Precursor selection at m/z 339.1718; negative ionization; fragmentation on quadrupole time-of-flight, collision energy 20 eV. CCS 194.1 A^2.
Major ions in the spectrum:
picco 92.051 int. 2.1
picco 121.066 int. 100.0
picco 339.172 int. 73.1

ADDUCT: [M-H]-
FORMULA: C20H24N2O3
RDBE: 10
SMILES: Cc1ccc(C)c(OC2CCN(Cc3ncccc3C(=O)O)CC2)c1
